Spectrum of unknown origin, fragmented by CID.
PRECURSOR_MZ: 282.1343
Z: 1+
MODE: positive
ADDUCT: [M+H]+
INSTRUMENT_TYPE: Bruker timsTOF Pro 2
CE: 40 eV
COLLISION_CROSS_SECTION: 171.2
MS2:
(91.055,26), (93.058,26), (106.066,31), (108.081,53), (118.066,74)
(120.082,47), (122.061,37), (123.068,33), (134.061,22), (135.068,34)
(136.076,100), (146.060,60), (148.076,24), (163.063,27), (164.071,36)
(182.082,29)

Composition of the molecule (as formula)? C14H19NO5. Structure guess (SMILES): Cc1cc(OCC(=O)O)ccc1NC(=O)COC(C)C.
